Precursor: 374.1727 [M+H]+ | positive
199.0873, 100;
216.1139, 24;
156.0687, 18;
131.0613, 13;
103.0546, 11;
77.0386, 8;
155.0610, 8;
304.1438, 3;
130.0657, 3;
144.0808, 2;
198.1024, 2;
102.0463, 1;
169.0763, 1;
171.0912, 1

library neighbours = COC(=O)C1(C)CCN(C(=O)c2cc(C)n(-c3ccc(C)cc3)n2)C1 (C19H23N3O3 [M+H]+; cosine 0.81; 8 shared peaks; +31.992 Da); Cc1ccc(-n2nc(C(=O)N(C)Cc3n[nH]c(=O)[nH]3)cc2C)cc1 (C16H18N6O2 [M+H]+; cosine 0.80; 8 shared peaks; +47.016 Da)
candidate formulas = C20H19N7O (+0.8 ppm), C13H25F2N3O7 (-1.7 ppm), C18H24N5O2P (-3.6 ppm), C18H29FNO2PS (+3.6 ppm), C13H32N3O3PS2 (+8.4 ppm); 73 CHNOPSFCl formulas within 10 ppm
formula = C20H19N7O
fragments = 304.1438 C19H18N3O+, 216.1139 C12H14N3O+, 199.0873 C12H11N2O+, 156.0687 C10H8N2+, 155.0610 C10H7N2+, 77.0386 C6H5+
smiles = Cc1ccc(-n2nc(C(=O)NC(c3ccccc3)c3nnn[nH]3)cc2C)cc1
name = 5-methyl-1-(4-methylphenyl)-N-[phenyl(1H-1,2,3,4-tetrazol-5-yl)methyl]-1H-pyrazole-3-carboxamide
instrument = Bruker timsTOF Pro 2
collision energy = 20/40/60 eV combined
ccs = 197.1
